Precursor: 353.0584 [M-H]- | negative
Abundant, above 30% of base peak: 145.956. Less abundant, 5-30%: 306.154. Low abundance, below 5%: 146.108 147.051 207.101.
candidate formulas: C10H12F6N2O5 (+1.8 ppm), C15H16Cl2N4O2 (+1.8 ppm), C18H11F5O2 (-6.3 ppm), C7H12F5N6O3P (+7.9 ppm), C12H9F3N8S (+9.5 ppm); 143 CHNOPSFCl formulas within 10 ppm
formula: C15H16Cl2N4O2
fragments: 145.956 C5H2Cl2N-
name: 3,5-dichloro-N-[(1S,3R)-3-[(5-methyl-1,3,4-oxadiazol-2-yl)methyl]cyclopentyl]pyridine-4-carboxamide
smiles: Cc1nnc(CC2CCC(NC(=O)c3c(Cl)cncc3Cl)C2)o1
instrument: Bruker timsTOF Pro 2
collision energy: 20 eV
ccs: 189.4
